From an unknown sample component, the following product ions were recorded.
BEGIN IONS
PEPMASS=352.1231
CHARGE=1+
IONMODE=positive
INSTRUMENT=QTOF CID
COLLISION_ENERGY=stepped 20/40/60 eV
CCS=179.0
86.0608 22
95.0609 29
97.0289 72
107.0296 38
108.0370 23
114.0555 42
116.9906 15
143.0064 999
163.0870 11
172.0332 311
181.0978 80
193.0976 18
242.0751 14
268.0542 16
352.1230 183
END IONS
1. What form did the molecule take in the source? [M+H]+
2. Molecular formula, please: C17H19ClFN3O2
3. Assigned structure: Fc1c(Cl)cccc1CNCC1CCOC1c1nc(C2CC2)no1
4. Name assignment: [(3-chloro-2-fluorophenyl)methyl]({[(2S,3S)-2-(3-cyclopropyl-1,2,4-oxadiazol-5-yl)oxolan-3-yl]methyl})amine
